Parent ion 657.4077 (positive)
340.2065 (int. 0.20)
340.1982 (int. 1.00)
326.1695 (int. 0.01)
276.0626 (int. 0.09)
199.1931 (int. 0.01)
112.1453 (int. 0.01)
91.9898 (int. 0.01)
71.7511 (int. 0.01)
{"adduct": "[2M+Na]+", "neutral_mass": "317.2103", "formula": "C18H27N3O2", "smiles": "C=CC(C)(C)NC(=O)NC1CCCN(c2cccc(OC)c2)C1", "name": "1-[1-(3-methoxyphenyl)piperidin-3-yl]-3-(2-methylbut-3-en-2-yl)urea", "instrument": "Bruker timsTOF Pro 2", "collision_energy": "20/40/60 eV combined"}
